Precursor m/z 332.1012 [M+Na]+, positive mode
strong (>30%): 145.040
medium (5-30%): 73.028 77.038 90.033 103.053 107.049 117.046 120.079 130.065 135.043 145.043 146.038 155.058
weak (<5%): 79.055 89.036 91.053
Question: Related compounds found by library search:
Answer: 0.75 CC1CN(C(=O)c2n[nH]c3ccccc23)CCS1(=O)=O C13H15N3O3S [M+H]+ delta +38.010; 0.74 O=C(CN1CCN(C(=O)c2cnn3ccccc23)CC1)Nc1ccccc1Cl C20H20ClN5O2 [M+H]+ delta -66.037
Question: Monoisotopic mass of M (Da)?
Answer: 309.1113
Question: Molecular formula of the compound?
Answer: C17H15N3O3
Question: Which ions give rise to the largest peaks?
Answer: 145.040 C8H5N2O+; 117.046 C7H5N2+; 103.053 C8H7+; 77.038 C6H5+; 73.028 C3H5O2+
Question: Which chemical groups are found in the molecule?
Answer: carboxylic acid, amide, benzene ring, pyrazole
Question: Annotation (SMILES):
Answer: O=C(NC(Cc1ccccc1)C(=O)O)c1n[nH]c2ccccc12
Question: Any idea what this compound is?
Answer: 2-[(1H-indazol-3-yl)formamido]-3-phenylpropanoic acid
Question: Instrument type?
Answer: Bruker timsTOF Pro 2
Question: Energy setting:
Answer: 60 eV
Question: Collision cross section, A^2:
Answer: 175.0
